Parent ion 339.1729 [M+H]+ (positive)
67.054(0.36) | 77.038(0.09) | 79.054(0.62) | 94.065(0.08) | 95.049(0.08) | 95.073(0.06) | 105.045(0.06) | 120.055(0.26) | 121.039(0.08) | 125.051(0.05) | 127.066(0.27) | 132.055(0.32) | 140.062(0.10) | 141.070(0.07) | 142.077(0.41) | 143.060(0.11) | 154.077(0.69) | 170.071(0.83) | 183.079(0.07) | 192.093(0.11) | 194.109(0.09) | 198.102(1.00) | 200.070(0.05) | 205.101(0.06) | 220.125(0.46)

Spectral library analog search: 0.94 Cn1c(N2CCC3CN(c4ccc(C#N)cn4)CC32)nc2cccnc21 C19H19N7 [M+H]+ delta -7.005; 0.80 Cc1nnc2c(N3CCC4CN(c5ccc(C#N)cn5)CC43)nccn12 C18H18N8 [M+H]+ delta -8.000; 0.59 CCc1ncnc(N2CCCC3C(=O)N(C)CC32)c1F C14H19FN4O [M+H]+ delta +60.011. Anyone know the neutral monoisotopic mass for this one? 338.1655. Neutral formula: C18H19FN6. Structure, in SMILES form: CCc1ncnc(N2CCC3CN(c4ccc(C#N)cn4)CC32)c1F. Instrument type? Orbitrap ID-X. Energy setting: 60% (normalized).
